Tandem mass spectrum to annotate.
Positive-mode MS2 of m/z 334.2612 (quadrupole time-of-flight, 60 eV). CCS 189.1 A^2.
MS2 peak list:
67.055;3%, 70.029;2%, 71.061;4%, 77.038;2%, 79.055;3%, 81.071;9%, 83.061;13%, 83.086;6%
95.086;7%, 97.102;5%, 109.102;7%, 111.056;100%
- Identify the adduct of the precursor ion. [M+H]+
- Exact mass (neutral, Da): 333.2529
- Composition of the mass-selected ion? C18H32N5O+
- Major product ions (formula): 109.102 C8H13+, 97.102 C7H13+, 95.086 C7H11+, 83.086 C6H11+, 81.071 C6H9+, 79.055 C6H7+, 67.055 C5H7+
- Peak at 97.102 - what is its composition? C7H13+
- If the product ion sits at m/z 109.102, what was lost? C10H19N5O
- Molecular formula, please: C18H31N5O
- Ring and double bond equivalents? 6
- Anyone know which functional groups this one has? amide, primary amine
- Connectivity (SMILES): NCCn1cc(C(=O)NCC2(C3CCCCC3)CCCCC2)nn1
